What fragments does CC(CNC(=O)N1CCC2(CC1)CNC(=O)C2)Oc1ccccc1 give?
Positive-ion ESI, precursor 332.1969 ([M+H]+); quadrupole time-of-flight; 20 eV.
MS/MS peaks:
# >30%
238.156 181.098 332.198
# 5-30%
155.118
Ion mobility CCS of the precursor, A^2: 188.9
